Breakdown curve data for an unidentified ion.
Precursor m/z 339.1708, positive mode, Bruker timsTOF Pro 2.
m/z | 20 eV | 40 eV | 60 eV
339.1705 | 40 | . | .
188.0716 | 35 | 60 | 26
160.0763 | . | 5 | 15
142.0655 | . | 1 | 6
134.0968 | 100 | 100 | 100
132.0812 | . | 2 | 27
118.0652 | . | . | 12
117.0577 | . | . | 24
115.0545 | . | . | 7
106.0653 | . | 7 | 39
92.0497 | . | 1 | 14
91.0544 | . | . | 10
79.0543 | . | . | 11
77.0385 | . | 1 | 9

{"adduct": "[M+H]+", "fragments": "188.0716 C11H10NO2+, 160.0763 C10H10NO+, 134.0968 C9H12N+, 132.0812 C9H10N+, 118.0652 C8H8N+, 117.0577 C8H7N+, 106.0653 C7H8N+, 92.0497 C6H6N+", "formula": "C20H22N2O3", "smiles": "Cc1cccc(CCCOC(=O)c2ccc3c(c2)CCC(=O)N3C)n1"}
